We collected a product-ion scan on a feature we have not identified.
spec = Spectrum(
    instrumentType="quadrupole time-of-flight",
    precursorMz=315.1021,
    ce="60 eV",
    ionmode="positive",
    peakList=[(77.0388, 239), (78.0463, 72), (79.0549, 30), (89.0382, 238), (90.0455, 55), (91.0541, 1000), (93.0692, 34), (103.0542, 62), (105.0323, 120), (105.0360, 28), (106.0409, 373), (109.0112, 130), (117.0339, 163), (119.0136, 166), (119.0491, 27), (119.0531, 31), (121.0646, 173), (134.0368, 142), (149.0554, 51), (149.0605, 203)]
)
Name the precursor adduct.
[M+H]+
Molecular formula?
C13H18N2O5S
SMILES:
N(C)C(=O)CCNS(=O)(=O)c1cccc(C(=O)OC)c1C
